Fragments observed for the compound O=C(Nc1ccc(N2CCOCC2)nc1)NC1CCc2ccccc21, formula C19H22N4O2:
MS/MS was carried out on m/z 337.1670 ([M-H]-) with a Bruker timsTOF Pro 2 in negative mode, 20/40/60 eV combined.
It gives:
120.056 111 C6H6N3-
132.056 77 C7H6N3-
133.065 82
134.072 85 C7H8N3-
178.098 999 C9H12N3O-
337.170 120 C19H21N4O2-
CCS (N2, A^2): 195.7
